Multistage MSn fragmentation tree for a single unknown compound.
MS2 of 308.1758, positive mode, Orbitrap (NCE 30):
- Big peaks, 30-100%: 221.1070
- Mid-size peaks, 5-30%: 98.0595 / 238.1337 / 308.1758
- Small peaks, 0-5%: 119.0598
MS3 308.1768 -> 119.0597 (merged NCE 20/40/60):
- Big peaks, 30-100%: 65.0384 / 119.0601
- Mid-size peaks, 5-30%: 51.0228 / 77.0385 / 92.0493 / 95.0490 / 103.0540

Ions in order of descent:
C19H22N3O+ -(C12H15NO)-> C7H7N2+
What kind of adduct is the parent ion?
[M+H]+
Which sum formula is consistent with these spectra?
C19H21N3O
Proposed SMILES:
CC(C)C(=O)NC(Cc1ccccc1)c1nc2ccccc2[nH]1
What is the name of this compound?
N-[1-(1H-benzimidazol-2-yl)-2-phenylethyl]-2-methylpropanamide
